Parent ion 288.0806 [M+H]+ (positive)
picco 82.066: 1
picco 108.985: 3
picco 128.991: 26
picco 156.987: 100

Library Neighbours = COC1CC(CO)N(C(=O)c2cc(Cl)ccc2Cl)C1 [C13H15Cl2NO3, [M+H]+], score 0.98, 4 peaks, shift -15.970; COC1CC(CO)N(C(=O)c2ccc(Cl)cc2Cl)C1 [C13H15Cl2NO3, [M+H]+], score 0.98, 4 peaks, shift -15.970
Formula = C13H15ClFNO3
Precursor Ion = C13H16ClFNO3+
Fragments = 156.987 C7H3ClFO+; 128.991 C6H3ClF+
Smiles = COC1CC(CO)N(C(=O)c2cccc(F)c2Cl)C1
Instrument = Bruker timsTOF Pro 2
Collision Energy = 40 eV
Ccs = 157.1
